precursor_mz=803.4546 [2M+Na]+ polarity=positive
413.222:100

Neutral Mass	390.2319
Formula	C22H31FN2O3
Precursor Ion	C44H62F2N4NaO6+
Instrument	Bruker timsTOF Pro 2
Collision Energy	60 eV
Ccs	281.1
